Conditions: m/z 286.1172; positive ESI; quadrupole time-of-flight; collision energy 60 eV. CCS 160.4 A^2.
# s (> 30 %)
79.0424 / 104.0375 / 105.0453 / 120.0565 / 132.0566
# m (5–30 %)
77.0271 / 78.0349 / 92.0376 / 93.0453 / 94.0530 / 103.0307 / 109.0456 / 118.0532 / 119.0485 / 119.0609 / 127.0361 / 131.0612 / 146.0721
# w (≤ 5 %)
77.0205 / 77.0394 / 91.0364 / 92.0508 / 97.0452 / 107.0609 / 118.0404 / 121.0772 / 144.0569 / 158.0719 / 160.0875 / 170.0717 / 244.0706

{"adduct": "[M+H]+", "formula": "C13H14F3N3O", "smiles": "N#Cc1cnccc1N1CCCC(O)(C(F)(F)F)CC1"}
